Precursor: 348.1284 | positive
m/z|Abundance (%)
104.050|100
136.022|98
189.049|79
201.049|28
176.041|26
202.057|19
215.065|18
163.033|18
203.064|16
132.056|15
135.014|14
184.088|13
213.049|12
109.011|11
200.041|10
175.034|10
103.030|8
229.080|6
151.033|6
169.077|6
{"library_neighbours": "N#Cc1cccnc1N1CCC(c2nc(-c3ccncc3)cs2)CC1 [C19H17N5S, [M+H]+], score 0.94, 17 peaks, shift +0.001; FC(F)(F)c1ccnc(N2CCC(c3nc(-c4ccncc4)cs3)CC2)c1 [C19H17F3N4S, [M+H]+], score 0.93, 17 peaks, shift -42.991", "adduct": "[M+H]+", "formula": "C19H17N5S", "precursor_ion": "C19H18N5S+", "smiles": "N#Cc1ccc(N2CCC(c3nc(-c4ccncc4)cs3)CC2)nc1", "instrument": "Bruker timsTOF Pro 2", "collision_energy": "60 eV", "ccs": "174.0"}
